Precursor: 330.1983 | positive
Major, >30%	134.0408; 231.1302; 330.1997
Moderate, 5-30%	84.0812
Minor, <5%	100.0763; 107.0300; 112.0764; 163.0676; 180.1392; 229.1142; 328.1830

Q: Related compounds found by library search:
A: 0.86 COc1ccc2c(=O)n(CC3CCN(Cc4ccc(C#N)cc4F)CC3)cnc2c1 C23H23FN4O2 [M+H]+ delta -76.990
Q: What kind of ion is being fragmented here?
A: [M+H]+
Q: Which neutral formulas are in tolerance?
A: C21H28ClN (0.0 ppm), C16H25F2N3O2 (-1.4 ppm), C19H24FN3O (+2.1 ppm), C17H29FNO2P (-2.9 ppm), C14H27N5O2S (+7.5 ppm); 24 CHNOPSFCl formulas within 10 ppm
Q: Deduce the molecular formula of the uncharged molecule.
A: C19H24FN3O
Q: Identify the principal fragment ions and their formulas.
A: 231.1302 C14H16FN2+; 180.1392 C11H18NO+; 163.0676 C9H8FN2+; 134.0408 C8H5FN+; 112.0764 C6H10NO+; 107.0300 C7H4F+; 84.0812 C5H10N+
Q: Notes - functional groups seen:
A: lactam, tertiary amine, nitrile, benzene ring, piperidine, aryl fluoride
Q: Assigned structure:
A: C(C1CCN(Cc2ccc(F)cc2C#N)CC1)N1CCCCC1=O
Q: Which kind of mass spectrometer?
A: Bruker timsTOF Pro 2
Q: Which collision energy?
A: 20/40/60 eV combined
Q: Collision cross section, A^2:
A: 176.1
